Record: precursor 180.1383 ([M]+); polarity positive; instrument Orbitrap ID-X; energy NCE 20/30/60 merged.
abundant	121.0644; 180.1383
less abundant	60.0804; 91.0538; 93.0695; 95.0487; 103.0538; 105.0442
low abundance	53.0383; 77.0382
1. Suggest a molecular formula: C11H18NO+
2. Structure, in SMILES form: C[N+](C)(C)CCc1ccc(O)cc1
3. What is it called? Candicine
